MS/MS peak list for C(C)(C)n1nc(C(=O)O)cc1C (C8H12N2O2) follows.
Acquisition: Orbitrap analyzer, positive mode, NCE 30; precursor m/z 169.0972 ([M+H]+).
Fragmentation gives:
strong (>30%): 109.0392 127.0498
medium (5-30%): 151.0862 169.0968
weak (<5%): 41.0384 43.0540
